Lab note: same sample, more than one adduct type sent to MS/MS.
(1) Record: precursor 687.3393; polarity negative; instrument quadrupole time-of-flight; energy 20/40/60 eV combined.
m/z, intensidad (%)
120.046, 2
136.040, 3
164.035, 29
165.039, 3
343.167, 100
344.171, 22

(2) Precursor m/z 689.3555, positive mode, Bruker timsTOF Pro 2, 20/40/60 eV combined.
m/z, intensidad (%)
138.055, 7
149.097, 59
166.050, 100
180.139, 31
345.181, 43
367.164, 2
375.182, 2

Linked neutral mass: 344.1733 from 687.3393 as [2M-H]-, 344.1741 from 689.3555 as [2M+H]+
FORMULA: C19H24N2O4
FRAGMENTS: from the [2M+H]+ precursor, 345.181 C19H25N2O4+, 180.139 C11H18NO+, 166.050 C8H8NO3+, 149.097 C10H13O+, 138.055 C7H8NO2+
SMILES: COc1c(C)cc(CN(C)C(=O)Cn2c(C)cc(O)cc2=O)cc1C
